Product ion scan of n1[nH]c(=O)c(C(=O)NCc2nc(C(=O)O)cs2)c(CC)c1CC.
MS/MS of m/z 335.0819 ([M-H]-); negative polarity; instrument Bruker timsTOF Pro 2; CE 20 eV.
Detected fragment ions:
335.081:11[C14H15N4O4S-] 291.092:31[C13H15N4O2S-] 263.097:2[C12H15N4OS-] 177.067:2[C9H9N2O2-] 138.997:13[C5H3N2OS-] 113.018:100[C4H5N2S-]
